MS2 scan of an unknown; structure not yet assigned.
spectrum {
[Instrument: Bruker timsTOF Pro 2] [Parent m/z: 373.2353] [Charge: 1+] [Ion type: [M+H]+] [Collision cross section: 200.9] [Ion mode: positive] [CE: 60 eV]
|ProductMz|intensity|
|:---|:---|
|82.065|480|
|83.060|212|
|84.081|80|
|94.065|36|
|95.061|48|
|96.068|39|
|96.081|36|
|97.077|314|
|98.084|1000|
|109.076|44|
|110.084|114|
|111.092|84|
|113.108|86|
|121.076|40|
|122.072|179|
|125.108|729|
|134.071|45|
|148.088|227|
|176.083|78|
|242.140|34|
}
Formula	C19H28N6O2
Smiles	C1CN(C(C)C(=O)NC2CC2)CCN1Cc1cc(-c2cnn(C)c2C)no1
Name	N-cyclopropyl-2-(4-{[3-(1,5-dimethyl-1H-pyrazol-4-yl)-1,2-oxazol-5-yl]methyl}piperazin-1-yl)propanamide
